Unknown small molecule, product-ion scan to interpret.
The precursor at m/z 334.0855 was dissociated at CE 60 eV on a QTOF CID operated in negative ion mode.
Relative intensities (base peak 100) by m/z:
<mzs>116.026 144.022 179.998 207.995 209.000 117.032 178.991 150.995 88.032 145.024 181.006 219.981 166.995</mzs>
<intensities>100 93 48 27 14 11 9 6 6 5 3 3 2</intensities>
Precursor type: [M-H]-
State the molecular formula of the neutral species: C17H18ClNO4
Which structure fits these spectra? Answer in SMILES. O=c1cc(CN2CCOCC3(CC3)C2)c2cc(Cl)c(O)cc2o1
Molecule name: 6-chloro-7-hydroxy-4-({5-oxa-8-azaspiro[2.6]nonan-8-yl}methyl)-2H-chromen-2-one
